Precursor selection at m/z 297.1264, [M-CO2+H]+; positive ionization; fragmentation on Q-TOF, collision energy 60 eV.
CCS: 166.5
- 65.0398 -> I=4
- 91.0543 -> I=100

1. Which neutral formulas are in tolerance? C15H20N2O5S (-1.0 ppm), C9H21N6O4PS (+2.0 ppm), C15H17F5O3 (-2.4 ppm), C13H23ClFN2O3P (-8.6 ppm), C8H20F3N4O5P (-10.0 ppm); 85 CHNOPSFCl formulas within 10 ppm
2. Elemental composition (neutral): C15H20N2O5S
3. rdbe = 7
4. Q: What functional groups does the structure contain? carboxylic acid, amide, sulfonamide, benzene ring, piperidine
5. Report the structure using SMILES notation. O=C(O)CC(=O)NC1CCN(S(=O)(=O)Cc2ccccc2)CC1
